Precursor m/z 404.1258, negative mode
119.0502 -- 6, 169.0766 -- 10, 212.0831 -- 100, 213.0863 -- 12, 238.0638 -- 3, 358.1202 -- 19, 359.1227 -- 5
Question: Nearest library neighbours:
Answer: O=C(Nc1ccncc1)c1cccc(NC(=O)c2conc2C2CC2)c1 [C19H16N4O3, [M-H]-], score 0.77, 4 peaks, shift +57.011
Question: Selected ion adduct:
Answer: [M+HCOO]-
Question: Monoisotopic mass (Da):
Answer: 359.1270
Question: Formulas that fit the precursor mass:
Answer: C21H17N3O3 (+1.7 ppm), C15H19F2N3O5 (-4.7 ppm), C10H19F2N5O7 (+6.5 ppm); 85 CHNOPSFCl formulas within 10 ppm
Question: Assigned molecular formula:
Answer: C21H17N3O3
Question: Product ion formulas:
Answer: 358.1202 C21H16N3O3-, 238.0638 C13H8N3O2-, 212.0831 C12H10N3O-, 169.0766 C11H9N2-, 119.0502 C8H7O-
Question: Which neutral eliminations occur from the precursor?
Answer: CH2O2 (formic acid from the adduct) to 358.1202
Question: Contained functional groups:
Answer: amide, benzene ring, pyridine
Question: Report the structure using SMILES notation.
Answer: O=C(Nc1ccncc1)c1cccc(NC(=O)C2Cc3ccccc3O2)c1
Question: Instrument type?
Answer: Bruker timsTOF Pro 2
Question: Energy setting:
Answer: 40 eV
Question: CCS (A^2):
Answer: 199.9
